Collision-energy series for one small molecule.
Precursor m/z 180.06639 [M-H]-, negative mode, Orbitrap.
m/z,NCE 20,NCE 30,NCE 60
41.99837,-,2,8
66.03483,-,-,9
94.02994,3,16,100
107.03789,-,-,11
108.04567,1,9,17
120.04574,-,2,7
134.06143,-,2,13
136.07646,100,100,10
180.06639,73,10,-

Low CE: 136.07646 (C8H10NO-) most intense. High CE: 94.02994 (C5H4NO-) most intense.
Formula: C9H11NO3
Smiles: CC(C)c1ccc(C(=O)O)c(=O)[nH]1
